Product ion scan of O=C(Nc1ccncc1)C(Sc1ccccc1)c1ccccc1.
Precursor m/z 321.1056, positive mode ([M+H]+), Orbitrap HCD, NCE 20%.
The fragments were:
dominant [> 30 %]: 212.0942, 321.1052. intermediate [5–30 %]: 183.0916, 95.0602.
